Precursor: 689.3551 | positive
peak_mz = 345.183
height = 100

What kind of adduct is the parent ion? [2M+H]+
What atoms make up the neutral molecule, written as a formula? C19H24N2O4
Formula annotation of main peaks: 345.183 C19H25N2O4+
MS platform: Bruker timsTOF Pro 2
Energy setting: 20 eV
CCS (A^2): 251.7
